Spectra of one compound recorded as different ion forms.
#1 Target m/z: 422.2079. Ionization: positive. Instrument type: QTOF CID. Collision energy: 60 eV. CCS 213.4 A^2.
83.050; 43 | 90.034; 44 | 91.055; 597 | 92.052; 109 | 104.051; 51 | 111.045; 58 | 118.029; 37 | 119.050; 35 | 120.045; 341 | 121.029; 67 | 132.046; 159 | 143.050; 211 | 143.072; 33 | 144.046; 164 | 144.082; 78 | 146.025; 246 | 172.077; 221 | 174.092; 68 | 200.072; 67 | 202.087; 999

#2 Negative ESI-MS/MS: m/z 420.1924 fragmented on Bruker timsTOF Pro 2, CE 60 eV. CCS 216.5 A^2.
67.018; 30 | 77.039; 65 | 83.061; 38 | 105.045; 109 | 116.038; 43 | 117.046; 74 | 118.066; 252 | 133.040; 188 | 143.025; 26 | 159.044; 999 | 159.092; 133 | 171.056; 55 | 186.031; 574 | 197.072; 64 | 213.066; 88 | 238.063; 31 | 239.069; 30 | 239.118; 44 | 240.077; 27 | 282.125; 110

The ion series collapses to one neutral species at 421.2006 from 422.2079 as [M+H]+, 421.1997 from 420.1924 as [M-H]-.
formula: C24H27N3O4
fragments: from the [M+H]+ precursor, 202.087 C12H12NO2+; 172.077 C11H10NO+; 143.050 C10H7O+; 120.045 C7H6NO+; 91.055 C7H7+
smiles: CC(C)c1noc(-c2ccc(NC(=O)C3(OCc4ccccc4)CCOCC3)cc2)n1
name: 4-(benzyloxy)-N-{4-[3-(propan-2-yl)-1,2,4-oxadiazol-5-yl]phenyl}oxane-4-carboxamide
